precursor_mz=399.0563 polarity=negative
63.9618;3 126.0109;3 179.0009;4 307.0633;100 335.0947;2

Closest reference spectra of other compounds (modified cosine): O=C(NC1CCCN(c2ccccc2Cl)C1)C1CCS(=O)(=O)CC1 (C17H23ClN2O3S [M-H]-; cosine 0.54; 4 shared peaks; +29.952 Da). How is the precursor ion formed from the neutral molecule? [M-H]-. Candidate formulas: C21H9F5N2O (+0.2 ppm), C12H14FN8O3PS (+1.1 ppm), C20H17ClN2O3S (-3.2 ppm), C12H19Cl2FN6O2S (-3.9 ppm), C16H12F4N4O2S (+4.7 ppm); 123 CHNOPSFCl formulas within 5 ppm. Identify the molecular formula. C20H17ClN2O3S. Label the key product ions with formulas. 307.0633 C18H12ClN2O-; 179.0009 C8H4ClN2O-. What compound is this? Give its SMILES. O=C(Nc1ccc(Cl)c(N2CCCS2(=O)=O)c1)c1cccc2ccccc12. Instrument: Orbitrap ID-X. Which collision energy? 45% (normalized).
